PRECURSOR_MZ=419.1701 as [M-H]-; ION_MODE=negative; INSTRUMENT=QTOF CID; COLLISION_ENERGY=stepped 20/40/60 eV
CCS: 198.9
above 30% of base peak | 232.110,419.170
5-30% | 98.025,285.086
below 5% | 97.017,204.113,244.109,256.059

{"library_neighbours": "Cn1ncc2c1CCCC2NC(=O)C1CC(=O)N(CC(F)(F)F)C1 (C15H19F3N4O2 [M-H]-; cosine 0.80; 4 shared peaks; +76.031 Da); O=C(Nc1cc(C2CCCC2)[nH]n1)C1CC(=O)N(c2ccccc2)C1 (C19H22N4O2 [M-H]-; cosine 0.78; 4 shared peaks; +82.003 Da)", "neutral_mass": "420.1773", "candidate_formulas": "C21H23F3N4O2 (+0.2 ppm), C14H31F2N4O4PS (+0.5 ppm), C20H29N4O2PS (+5.9 ppm); 153 CHNOPSFCl formulas within 10 ppm", "formula": "C21H23F3N4O2", "smiles": "Cn1ncc2c1CCCC2NC(=O)C1CC(=O)N(Cc2cccc(C(F)(F)F)c2)C1"}
